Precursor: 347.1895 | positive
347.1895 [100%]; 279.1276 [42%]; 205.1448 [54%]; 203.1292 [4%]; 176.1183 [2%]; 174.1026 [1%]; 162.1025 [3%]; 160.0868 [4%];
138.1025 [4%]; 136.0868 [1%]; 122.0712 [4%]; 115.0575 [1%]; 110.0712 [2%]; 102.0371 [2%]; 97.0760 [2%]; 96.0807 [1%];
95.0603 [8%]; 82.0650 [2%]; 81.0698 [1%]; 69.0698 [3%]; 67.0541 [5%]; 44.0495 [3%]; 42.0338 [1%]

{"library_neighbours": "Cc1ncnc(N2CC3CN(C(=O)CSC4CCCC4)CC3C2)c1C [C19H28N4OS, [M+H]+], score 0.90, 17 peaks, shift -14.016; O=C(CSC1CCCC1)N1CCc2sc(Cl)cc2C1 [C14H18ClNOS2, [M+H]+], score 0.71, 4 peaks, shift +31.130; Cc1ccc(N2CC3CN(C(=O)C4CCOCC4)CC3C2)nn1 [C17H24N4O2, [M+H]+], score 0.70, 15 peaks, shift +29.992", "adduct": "[M+H]+", "candidate_formulas": "C18H26N4OS (-1.5 ppm), C15H24F2N4O3 (+1.7 ppm), C9H25F2N8O2P (+4.6 ppm); 21 CHNOPSFCl formulas within 5 ppm", "formula": "C18H26N4OS", "smiles": "Cc1ccc(N2CC3CN(C(=O)CSC4CCCC4)CC3C2)nn1", "instrument": "Orbitrap ID-X, MSn scans merged into one pseudo-MS2", "collision_energy": "merged NCE 20/40/45/60"}
